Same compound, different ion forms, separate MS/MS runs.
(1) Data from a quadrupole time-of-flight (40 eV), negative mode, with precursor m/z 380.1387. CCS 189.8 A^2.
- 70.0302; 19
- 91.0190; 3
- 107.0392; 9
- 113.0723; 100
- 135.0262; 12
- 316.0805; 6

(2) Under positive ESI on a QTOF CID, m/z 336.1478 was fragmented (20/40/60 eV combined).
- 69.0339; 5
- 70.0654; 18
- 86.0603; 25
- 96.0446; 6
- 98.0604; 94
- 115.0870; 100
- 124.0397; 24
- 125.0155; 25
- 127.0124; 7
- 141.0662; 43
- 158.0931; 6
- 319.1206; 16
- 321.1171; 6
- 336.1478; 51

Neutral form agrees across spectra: 335.1405 from 380.1387 as [M+HCOO]-; 335.1405 from 336.1478 as [M+H]+.
- Which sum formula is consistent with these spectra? C17H22ClN3O2
- Fragment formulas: from the [M+HCOO]- precursor, 113.0723 C5H9N2O-; 91.0190 C6H3O-; 70.0302 C3H4NO-
- Proposed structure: NC(=O)C1CCN(C(=O)NCC2(c3ccc(Cl)cc3)CCC2)C1
